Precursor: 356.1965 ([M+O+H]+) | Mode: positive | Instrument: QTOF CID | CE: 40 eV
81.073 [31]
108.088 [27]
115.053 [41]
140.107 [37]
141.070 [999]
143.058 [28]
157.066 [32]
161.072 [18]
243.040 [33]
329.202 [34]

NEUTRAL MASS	339.1947
CANDIDATE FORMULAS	C10H23F2N9O2 (+0.1 ppm), C20H25N3O2 (-1.1 ppm), C16H31ClFNO3 (-9.8 ppm); 28 CHNOPSFCl formulas within 10 ppm
FORMULA	C20H25N3O2
RDBE	10
SMILES	CC(=O)NC(C)C(=O)N1CCN(Cc2cccc3ccccc23)CC1
